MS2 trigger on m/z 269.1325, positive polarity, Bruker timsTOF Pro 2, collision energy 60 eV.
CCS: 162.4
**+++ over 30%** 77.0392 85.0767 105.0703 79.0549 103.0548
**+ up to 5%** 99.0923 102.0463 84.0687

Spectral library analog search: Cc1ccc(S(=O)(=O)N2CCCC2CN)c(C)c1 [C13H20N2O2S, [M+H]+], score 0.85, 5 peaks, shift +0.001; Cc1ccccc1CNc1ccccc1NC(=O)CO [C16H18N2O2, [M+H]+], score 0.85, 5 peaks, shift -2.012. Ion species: [M+H]+. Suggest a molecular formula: C13H20N2O2S. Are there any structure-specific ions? 77.0392 = phenyl. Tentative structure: c1(CCS(=O)(=O)N2CCNCC2C)ccccc1. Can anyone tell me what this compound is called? (2R)-2-methyl-1-(2-phenylethanesulfonyl)piperazine.
